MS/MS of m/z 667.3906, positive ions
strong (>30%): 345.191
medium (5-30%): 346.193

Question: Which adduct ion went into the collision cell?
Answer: [2M+Na]+
Question: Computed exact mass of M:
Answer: 322.2005
Question: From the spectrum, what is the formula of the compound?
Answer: C16H26N4O3
Question: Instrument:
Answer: Bruker timsTOF Pro 2
Question: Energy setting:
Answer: stepped 20/40/60 eV
Question: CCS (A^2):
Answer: 269.8
